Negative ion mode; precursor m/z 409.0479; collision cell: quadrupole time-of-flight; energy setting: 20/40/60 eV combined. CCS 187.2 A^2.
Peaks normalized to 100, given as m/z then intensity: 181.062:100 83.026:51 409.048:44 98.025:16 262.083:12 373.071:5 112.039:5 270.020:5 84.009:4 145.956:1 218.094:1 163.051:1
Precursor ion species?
[M-H]-
Candidate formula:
C17H16Cl2N4O4
Structural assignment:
n1cc(Cl)cc(Cl)c1C(=O)NC1C2CC1N(C(=O)CN1C(=O)CCC1=O)C2
